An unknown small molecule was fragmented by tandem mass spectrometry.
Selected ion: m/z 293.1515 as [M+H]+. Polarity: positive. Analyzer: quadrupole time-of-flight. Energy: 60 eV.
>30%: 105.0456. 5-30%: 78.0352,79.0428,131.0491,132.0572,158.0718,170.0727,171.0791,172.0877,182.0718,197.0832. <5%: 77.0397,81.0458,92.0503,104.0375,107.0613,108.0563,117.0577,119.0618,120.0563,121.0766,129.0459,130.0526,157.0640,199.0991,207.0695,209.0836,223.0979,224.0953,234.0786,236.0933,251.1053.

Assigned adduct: [M+H]+. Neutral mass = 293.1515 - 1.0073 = 292.1442 Da.
Only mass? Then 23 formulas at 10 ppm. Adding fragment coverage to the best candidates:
C13H17FN6O -1.9 ppm, 86%
C16H16N6 +2.0 ppm, 100%
C15H21ClN4 -4.3 ppm, 86%
C15H20N2O4 +6.6 ppm, 96%
C13H20N6S -9.6 ppm, 86%
Taking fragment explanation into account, C16H16N6 ranks highest (+2.0 ppm; RDBE 12).
Going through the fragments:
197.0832 C11H9N4+, loss of C5H8N2
172.0877 C10H10N3+, loss of C6H7N3
170.0727 C10H8N3+, loss of C6H9N3
105.0456 C6H5N2+, loss of C10H12N4
78.0352 C5H4N+, loss of C11H13N5
Fragment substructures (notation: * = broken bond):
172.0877 *c1cc(C)nc(-c2ccccn2)n1
170.0727 *c1cc(C)nc(-c2ccccn2)n1
105.0456 *c1cnn(CC=C)c1
78.0352 *c1ccccn1
Formula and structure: C16H16N6; C=CCn1cc(Nc2cc(C)nc(-c3ccccn3)n2)cn1
